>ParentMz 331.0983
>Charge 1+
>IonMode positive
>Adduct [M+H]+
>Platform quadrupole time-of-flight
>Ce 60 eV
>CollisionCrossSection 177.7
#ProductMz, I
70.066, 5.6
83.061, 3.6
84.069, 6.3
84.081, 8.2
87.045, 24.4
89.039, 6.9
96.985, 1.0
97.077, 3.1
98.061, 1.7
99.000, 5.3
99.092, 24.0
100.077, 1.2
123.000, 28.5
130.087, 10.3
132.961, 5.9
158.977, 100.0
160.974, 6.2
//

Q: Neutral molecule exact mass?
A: 330.0902
Q: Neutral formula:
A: C15H20Cl2N2O2
Q: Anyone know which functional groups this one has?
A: carboxylic acid; tertiary amine; benzene ring; piperazine; aryl chloride
Q: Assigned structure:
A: O=C(O)CCCN1CCN(Cc2cccc(Cl)c2Cl)CC1
